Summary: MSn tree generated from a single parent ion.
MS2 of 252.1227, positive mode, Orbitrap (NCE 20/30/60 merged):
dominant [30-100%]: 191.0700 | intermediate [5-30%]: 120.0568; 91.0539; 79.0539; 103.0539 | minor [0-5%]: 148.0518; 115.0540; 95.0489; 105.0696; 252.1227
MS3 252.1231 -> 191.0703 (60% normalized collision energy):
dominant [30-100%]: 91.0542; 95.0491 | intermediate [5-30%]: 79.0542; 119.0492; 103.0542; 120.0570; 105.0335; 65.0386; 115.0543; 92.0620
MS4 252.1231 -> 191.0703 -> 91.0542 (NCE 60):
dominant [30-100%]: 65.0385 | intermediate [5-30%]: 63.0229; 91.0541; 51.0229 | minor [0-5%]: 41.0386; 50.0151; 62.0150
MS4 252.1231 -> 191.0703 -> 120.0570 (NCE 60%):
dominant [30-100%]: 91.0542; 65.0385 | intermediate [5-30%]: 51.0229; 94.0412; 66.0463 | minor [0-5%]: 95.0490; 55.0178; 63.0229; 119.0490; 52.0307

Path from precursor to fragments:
C13H18NO4+ -(C2H7NO)-> C11H11O3+ -(C4H4O3)-> C7H7+
C13H18NO4+ -(C2H7NO)-> C11H11O3+ -(C3H3O2)-> C8H8O+
{"adduct": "[M+H]+", "formula": "C13H17NO4", "smiles": "C=CCc1cc(OC)c(O)c(C(=O)NCCO)c1", "name": "Alibendol"}
